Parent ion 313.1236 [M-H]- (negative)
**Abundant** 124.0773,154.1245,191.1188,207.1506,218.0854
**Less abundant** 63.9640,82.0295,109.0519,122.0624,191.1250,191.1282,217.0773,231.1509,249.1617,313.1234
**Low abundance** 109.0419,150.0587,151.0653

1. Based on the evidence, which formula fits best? C14H22N2O4S
2. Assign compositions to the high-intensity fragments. 218.0854 C9H16NO3S-; 217.0773 C9H15NO3S-; 154.1245 C9H16NO-; 150.0587 C5H12NO2S-; 124.0773 C7H10NO-; 82.0295 C4H4NO-; 63.9640 O2S-
3. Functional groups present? amide; sulfone
4. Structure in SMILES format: Cc1cc(CS(=O)(=O)C(C)C(=O)NC2CCCCC2)no1
5. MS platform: Bruker timsTOF Pro 2
6. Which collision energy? stepped 20/40/60 eV
7. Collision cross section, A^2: 172.7
